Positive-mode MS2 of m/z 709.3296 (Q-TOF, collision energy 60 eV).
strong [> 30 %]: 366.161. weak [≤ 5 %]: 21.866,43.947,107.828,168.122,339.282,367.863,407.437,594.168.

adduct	[2M+Na]+
neutral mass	343.1696
formula	C19H22FN3O2
